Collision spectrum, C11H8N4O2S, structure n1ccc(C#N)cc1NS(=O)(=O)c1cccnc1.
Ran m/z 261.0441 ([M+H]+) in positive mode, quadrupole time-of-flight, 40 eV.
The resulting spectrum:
over 30%: 79.042, 170.072, 180.057
5 to 30%: 92.037, 103.029, 119.048, 157.064, 197.083
CCS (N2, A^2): 164.8
